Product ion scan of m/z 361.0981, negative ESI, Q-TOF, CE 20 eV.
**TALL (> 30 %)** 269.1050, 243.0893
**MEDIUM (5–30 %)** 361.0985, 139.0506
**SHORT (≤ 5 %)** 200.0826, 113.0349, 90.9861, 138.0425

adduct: [M-H]-
candidate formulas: C16H18N4O4S (+1.4 ppm), C14H20F5O3P (-4.5 ppm), C16H23FO4S2 (+8.8 ppm), C11H22ClF2N4O3P (-8.9 ppm); 114 CHNOPSFCl formulas within 10 ppm
formula: C16H18N4O4S
fragments: 269.1050 C14H13N4O2-, 243.0893 C12H11N4O2-, 200.0826 C11H10N3O-, 139.0506 C6H7N2O2-
groups: amide, sulfone, benzene ring
smiles: CC(NC(=O)c1cnc2ccccc2n1)C(=O)N1CCS(=O)(=O)CC1
name: N-[1-(1,1-dioxo-1lambda6-thiomorpholin-4-yl)-1-oxopropan-2-yl]quinoxaline-2-carboxamide
